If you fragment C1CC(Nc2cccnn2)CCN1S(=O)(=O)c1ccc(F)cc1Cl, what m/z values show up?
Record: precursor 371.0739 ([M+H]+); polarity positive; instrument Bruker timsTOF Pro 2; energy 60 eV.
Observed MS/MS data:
- 192.9528|24 [C6H3ClFO2S+]
- 156.9971|25
- 144.9858|44
- 128.9907|100 [C6H3ClF+]
- 116.9910|17
- 112.0317|2
- 111.0251|3
- 108.9845|13 [C6H2Cl+]
- 96.0564|13
- 82.0657|4 [C5H8N+]
CCS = 176.5
